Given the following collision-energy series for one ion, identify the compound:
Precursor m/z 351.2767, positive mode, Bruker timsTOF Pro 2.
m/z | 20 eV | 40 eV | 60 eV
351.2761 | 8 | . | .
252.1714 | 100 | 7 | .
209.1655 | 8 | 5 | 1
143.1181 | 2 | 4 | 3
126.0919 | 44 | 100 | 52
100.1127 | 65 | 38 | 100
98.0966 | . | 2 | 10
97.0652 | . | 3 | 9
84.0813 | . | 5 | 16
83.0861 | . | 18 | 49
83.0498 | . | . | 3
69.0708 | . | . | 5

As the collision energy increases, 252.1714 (C13H22N3O2+) gives way to 100.1127 (C6H14N+) as the dominant ion.
{"adduct": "[M+H]+", "fragments": "252.1714 C13H22N3O2+; 126.0919 C7H12NO+; 100.1127 C6H14N+; 84.0813 C5H10N+; 83.0861 C6H11+", "formula": "C19H34N4O2", "smiles": "CC1CCN(C(=O)NCC(NC(=O)N2CCC(C)CC2)C2CC2)CC1"}
